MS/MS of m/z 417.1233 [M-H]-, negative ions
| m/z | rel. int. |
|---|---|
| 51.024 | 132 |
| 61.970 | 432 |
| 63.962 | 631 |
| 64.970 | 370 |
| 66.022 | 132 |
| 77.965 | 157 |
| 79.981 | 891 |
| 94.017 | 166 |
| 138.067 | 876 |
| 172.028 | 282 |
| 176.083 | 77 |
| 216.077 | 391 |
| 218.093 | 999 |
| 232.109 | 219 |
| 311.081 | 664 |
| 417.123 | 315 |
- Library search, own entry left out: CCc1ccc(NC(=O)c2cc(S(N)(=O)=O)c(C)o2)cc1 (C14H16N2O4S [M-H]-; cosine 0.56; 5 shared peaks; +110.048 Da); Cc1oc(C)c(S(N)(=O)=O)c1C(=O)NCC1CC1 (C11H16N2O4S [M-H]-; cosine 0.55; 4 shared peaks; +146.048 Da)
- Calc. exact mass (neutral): 418.1311
- Provide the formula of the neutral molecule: C19H22N4O5S
- Which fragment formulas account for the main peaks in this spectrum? 218.093 C11H12N3O2-; 138.067 C6H8N3O-; 79.981 H2NO2S-
- Name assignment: 5-(4-{[(2-METHOXYPHENYL)METHYL]SULFAMOYL}-5-METHYLFURAN-2-YL)-N,N-DIMETHYL-1H-PYRAZOLE-4-CARBOXAMIDE
- What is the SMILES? COc1ccccc1CNS(=O)(=O)c1cc(-c2[nH]ncc2C(=O)N(C)C)oc1C
- Which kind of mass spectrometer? Orbitrap ID-X, MSn scans merged into one pseudo-MS2
- CE: stepped or merged NCE 20/30/40/60
